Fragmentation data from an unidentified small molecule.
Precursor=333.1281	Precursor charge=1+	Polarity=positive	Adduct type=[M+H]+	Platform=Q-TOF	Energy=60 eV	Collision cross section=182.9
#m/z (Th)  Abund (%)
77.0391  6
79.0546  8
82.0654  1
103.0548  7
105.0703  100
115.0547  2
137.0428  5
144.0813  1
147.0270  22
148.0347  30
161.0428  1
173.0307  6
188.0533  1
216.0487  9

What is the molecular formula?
C17H20N2O3S
Can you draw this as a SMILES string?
Cc1ccc(Cc2nc(C(=O)N3CCC(O)(CO)C3)cs2)cc1
